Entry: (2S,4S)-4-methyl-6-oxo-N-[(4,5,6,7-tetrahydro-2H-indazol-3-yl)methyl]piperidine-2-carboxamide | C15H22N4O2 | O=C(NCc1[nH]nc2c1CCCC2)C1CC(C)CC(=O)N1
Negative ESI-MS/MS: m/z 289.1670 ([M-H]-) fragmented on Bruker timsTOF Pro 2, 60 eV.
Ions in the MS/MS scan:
S [>30%]	110.0612 / 121.0780
M [5-30%]	93.0473 / 137.0712
W [<5%]	155.0866
